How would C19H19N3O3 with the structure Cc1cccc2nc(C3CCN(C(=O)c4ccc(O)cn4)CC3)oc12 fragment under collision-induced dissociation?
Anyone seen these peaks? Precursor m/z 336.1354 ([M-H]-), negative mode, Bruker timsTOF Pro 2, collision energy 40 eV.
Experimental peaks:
[93.0227 258 [C5H3NO-]; 94.0304 133 [C5H4NO-]; 121.0168 56 [C6H3NO2-]; 121.0539 129; 132.0454 69 [C8H6NO-]; 163.0514 82 [C8H7N2O2-]; 215.1202 294 [C13H15N2O-]; 336.1363 999 [C19H18N3O3-]]
